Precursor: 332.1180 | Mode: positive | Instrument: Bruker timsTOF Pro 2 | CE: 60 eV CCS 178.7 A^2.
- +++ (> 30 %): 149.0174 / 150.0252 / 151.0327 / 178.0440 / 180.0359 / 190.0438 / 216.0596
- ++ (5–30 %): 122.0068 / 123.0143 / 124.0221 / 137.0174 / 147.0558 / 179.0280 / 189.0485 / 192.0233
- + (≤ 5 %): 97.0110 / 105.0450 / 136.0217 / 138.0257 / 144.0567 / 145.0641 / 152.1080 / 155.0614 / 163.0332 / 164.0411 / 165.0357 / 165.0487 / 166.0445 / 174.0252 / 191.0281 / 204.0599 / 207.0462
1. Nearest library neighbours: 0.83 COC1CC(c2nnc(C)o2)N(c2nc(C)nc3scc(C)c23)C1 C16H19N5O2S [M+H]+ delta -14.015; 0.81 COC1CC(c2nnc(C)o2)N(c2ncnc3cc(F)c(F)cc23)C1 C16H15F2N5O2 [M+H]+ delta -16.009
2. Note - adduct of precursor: [M+H]+
3. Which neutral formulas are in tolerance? C15H17N5O2S (+1.3 ppm), C11H25NO6S2 (-4.9 ppm), C17H18ClN3O2 (+5.9 ppm), C8H17F3N7O2P (-7.9 ppm), C15H22FNO2S2 (+9.4 ppm); 58 CHNOPSFCl formulas within 10 ppm
4. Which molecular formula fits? C15H17N5O2S
5. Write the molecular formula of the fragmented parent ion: C15H18N5O2S+
6. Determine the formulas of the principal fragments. 216.0596 C11H10N3S+; 190.0438 C9H8N3S+; 178.0440 C8H8N3S+; 150.0252 C7H6N2S+; 149.0174 C7H5N2S+
7. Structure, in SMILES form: COC1CC(c2nnc(C)o2)N(c2ncnc3sc(C)cc23)C1
